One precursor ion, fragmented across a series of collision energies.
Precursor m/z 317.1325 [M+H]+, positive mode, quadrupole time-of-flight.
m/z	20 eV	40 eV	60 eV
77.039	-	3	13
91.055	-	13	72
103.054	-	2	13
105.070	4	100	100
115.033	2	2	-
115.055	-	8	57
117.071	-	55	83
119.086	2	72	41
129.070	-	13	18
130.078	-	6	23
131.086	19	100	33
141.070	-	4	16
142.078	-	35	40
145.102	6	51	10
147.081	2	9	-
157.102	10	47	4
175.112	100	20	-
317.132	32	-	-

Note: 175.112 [C12H15O+] is the top peak at low CE, replaced by 105.070 [C8H9+] once the energy is high.
Question: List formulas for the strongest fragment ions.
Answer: 175.112 C12H15O+, 157.102 C12H13+, 145.102 C11H13+, 142.078 C11H10+, 141.070 C11H9+, 131.086 C10H11+, 130.078 C10H10+, 129.070 C10H9+
Question: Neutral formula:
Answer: C17H20N2O2S
Question: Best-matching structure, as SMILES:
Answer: Cc1ccccc1C1(C(=O)NCc2nccs2)CCOCC1
